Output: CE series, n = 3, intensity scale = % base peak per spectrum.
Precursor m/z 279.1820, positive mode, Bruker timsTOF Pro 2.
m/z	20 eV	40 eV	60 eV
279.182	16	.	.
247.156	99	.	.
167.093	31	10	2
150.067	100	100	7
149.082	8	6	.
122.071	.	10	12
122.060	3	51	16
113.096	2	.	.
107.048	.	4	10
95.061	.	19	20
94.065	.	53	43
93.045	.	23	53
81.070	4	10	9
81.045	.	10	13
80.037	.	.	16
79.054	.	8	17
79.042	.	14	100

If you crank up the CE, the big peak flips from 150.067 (C7H8N3O+) to 79.042 (C5H5N+).
adduct	[M+H]+
fragments	247.156 C13H19N4O+, 167.093 C7H11N4O+, 150.067 C7H8N3O+, 122.071 C6H8N3+, 122.060 C7H8NO+, 94.065 C6H8N+, 93.045 C5H5N2+, 81.070 C6H9+
formula	C14H22N4O2
smiles	COC1(C(C)NC(=O)c2ccc(N(C)C)nn2)CCC1
